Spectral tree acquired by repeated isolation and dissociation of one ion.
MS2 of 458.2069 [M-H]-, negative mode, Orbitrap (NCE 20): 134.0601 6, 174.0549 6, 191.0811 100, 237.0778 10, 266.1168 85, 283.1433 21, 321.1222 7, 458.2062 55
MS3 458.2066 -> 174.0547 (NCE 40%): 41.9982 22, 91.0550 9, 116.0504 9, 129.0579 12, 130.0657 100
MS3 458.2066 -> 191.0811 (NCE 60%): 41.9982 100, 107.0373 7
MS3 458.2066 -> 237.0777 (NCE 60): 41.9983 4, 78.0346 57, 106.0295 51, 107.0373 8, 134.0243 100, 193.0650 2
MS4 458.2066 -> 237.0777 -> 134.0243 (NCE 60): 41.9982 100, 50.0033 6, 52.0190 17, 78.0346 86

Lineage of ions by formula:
C27H28N3O4- -(C17H20N2O2)-> C10H8NO2-
C27H28N3O4- -(C12H17N2O2)-> C15H11NO2- -(C8H7)-> C7H4NO2-
1. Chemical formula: C27H29N3O4
2. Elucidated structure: CCOc1ccc(NC(=O)C(Cc2ccccc2)NC(=O)CNC(=O)c2ccc(C)cc2)cc1
